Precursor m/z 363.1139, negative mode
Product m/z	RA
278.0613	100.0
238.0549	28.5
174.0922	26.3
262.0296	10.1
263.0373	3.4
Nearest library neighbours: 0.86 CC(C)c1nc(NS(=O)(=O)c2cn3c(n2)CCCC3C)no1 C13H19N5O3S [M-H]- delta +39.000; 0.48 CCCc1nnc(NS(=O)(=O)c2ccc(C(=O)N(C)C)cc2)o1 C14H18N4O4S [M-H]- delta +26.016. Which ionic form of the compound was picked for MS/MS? [M-H]-. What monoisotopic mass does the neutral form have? 364.1205. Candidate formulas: C17H26Cl2O4 (+1.0 ppm), C16H20N4O4S (+1.8 ppm), C12H25FO9S (+2.3 ppm), C12H20N4O9 (-5.1 ppm), C10H25N2O10P (-9.6 ppm); 109 CHNOPSFCl formulas within 10 ppm. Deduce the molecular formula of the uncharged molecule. C16H20N4O4S. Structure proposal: CC(C)c1nnc(NS(=O)(=O)c2ccc3c(c2)C(C)(C)CC(=O)N3)o1. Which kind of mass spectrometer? Bruker timsTOF Pro 2. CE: 40 eV. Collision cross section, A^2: 189.8.
